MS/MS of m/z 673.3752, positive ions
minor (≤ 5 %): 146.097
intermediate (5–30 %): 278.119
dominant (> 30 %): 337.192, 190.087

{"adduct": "[2M+H]+", "formula": "C21H24N2O2", "smiles": "CCCNC(=O)c1cccc(C(=O)N2CCc3cc(C)c(C)cc32)c1", "instrument": "Bruker timsTOF Pro 2", "collision_energy": "60 eV", "ccs": "261.7"}
